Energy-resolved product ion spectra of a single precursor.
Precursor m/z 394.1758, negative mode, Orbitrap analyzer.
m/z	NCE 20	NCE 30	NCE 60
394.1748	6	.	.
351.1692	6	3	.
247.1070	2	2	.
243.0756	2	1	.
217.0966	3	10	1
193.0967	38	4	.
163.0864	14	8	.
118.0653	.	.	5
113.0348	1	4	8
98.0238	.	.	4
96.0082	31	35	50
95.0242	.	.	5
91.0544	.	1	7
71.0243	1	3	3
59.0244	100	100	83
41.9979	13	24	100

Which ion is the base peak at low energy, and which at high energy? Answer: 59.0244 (CH3N2O-) and 41.9979 (CNO-), respectively.
adduct: [M-H]-
formula: C22H25N3O4
smiles: C1(=O)NC(CC(=O)NC(CO)Cc2ccccc2)C(=O)N1CCc1ccccc1
